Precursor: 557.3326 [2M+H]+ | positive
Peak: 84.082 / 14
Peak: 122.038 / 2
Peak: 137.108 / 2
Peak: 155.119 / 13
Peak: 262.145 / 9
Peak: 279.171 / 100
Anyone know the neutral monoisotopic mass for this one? 278.1630
So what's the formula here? C15H22N2O3
Ion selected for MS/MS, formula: C30H45N4O6+
Hallmark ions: 84.082 = tetrahydropyridinium (piperidine type)
Inferred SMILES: COc1ccccc1OCCC(=O)N1CCCC(N)C1
Putative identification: 1-(3-aminopiperidin-1-yl)-3-(2-methoxyphenoxy)propan-1-one
Instrument: Bruker timsTOF Pro 2
Which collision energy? stepped 20/40/60 eV
CCS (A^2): 219.3
